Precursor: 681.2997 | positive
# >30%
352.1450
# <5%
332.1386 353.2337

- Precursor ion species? [2M+Na]+
- Provide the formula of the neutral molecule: C15H21F2N3O3
- State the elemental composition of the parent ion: C30H42F4N6NaO6+
- Which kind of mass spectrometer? Bruker timsTOF Pro 2
- Energy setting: 40 eV
- Collision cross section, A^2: 256.2
